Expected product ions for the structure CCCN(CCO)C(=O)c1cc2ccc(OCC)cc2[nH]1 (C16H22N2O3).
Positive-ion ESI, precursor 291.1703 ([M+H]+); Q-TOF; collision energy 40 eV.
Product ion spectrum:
88.0400,3(C3H6NO2+) 104.1074,3(C5H14NO+) 105.0338,28 130.0867,2(C6H12NO2+) 132.0450,43(C8H6NO+) 133.0653,3 134.0608,7(C8H8NO+) 160.0487,100 188.0710,71(C11H10NO2+)
CCS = 172.8
